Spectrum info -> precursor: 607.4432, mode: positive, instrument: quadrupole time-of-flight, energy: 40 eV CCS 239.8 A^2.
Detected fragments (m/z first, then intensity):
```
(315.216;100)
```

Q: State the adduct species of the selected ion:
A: [2M+Na]+
Q: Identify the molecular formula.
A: C16H28N4O
Q: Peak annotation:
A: 315.216 C16H28N4NaO+
